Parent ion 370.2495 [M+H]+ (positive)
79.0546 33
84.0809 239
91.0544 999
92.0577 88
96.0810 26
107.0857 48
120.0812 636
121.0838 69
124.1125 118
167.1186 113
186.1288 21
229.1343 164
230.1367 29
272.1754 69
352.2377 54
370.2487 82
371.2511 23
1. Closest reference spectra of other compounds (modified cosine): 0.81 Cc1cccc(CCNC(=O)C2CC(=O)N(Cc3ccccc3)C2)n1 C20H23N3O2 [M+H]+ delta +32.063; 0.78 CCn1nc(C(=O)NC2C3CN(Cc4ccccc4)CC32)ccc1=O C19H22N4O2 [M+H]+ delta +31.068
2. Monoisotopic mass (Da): 369.2416
3. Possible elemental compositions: C15H31N9S (-0.2 ppm), C22H31N3O2 (+1.6 ppm), C14H36ClN7S (-5.2 ppm), C18H27N9 (+8.9 ppm); 32 CHNOPSFCl formulas within 10 ppm
4. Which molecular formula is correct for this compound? C22H31N3O2
5. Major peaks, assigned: 229.1343 C14H17N2O+; 124.1125 C8H14N+; 120.0812 C8H10N+; 91.0544 C7H7+; 84.0809 C5H10N+
6. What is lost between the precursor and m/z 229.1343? C8H15NO
7. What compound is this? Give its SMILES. CC1(O)CC2CC1CC2NC(=O)NC1C2CCC1N(Cc1ccccc1)C2
8. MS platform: Bruker timsTOF Pro 2
9. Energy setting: 40 eV
10. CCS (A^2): 187.5
